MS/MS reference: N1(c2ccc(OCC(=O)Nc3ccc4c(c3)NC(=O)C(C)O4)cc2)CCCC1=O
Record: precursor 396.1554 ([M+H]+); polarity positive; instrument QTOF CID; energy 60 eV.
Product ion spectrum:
INTENSE, above 30% of base peak | 122.060, 135.056, 176.071
MODERATE, 5-30% | 106.065, 120.044, 132.045, 134.060, 148.041, 148.076, 160.076, 162.091, 163.050, 177.066, 178.074, 191.081
Ion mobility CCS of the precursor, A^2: 186.4
